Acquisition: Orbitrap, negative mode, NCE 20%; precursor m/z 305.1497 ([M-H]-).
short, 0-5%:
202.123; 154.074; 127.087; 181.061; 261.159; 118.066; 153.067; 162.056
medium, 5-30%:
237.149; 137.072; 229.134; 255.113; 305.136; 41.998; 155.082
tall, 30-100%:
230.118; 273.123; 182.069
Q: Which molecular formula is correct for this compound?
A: C16H22N2O4
Q: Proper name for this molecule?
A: Diatretol
Q: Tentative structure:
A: COC1(CC(C)C)NC(=O)C(O)(Cc2ccccc2)NC1=O
